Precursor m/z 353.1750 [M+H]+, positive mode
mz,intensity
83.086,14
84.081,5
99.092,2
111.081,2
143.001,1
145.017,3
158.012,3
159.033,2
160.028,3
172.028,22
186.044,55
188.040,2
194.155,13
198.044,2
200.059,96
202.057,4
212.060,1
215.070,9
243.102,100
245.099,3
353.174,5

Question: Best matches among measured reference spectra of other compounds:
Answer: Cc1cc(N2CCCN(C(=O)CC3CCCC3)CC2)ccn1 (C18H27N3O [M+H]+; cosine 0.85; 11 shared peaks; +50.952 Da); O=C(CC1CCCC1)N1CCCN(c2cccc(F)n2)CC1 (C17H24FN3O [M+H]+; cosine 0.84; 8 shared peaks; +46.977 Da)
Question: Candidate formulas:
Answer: C15H24N6O2S (-1.2 ppm), C17H25ClN4O2 (+3.2 ppm), C12H25FN6O3S (-4.4 ppm); 55 CHNOPSFCl formulas within 10 ppm
Question: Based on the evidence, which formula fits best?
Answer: C17H25ClN4O2
Question: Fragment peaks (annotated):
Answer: 243.102 C10H16ClN4O+; 200.059 C8H11ClN3O+; 186.044 C7H9ClN3O+
Question: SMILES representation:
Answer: COc1ncc(Cl)c(N2CCCN(C(=O)CC3CCCC3)CC2)n1
Question: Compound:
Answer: 1-[4-(5-chloro-2-methoxypyrimidin-4-yl)-1,4-diazepan-1-yl]-2-cyclopentylethan-1-one
Question: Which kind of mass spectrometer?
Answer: Bruker timsTOF Pro 2
Question: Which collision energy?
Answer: 40 eV
Question: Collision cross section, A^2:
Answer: 177.1
